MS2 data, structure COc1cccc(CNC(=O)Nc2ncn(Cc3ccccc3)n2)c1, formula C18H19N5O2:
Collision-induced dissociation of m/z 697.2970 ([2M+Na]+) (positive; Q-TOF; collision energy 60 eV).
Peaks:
360.143 100 C18H19N5NaO2+
Ion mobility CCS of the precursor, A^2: 254.3
